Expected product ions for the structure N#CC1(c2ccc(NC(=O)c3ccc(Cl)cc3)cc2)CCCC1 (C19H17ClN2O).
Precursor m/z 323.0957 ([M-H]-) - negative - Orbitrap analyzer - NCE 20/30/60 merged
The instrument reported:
STRONG: 296.085 [C18H15ClNO-] 323.095 [C19H16ClN2O-]
MEDIUM: 41.998 [CNO-] 111.000 [C6H4Cl-]
